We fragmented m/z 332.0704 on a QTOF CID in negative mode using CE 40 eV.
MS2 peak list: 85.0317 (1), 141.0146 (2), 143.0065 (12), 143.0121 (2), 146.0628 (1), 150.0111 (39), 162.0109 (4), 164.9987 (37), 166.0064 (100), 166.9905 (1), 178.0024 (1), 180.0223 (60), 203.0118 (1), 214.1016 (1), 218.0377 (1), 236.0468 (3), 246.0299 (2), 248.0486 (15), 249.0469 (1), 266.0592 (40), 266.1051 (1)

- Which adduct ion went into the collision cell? [M+HCOO]-
- Which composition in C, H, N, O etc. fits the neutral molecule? C13H15ClFNO3
- Give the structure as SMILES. c1(F)cccc(Cl)c1CC(=O)NCC1(O)CCOC1
